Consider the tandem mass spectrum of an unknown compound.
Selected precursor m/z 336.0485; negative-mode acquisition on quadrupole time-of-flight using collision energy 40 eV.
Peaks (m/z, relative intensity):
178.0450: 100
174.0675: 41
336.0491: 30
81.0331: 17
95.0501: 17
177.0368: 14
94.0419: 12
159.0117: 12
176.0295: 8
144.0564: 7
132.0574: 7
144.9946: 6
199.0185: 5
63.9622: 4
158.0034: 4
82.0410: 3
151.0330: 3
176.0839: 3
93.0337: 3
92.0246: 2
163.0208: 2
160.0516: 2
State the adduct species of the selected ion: [M-H]-
Which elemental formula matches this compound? C14H15N3O3S2
Annotated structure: Cc1cc(S(=O)(=O)Nc2ccnn2Cc2ccsc2)c(C)o1
Identify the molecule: 2,5-dimethyl-N-{1-[(thiophen-3-yl)methyl]-1H-pyrazol-5-yl}furan-3-sulfonamide
